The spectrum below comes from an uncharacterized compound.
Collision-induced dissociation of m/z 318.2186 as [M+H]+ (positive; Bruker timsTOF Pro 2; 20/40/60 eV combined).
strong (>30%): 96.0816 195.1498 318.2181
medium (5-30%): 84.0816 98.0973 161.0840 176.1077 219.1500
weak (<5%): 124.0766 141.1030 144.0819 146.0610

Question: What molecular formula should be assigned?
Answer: C18H27N3O2
Question: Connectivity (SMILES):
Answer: COc1ccccc1NC1CCN(CC(=O)N2CCCC2)CC1
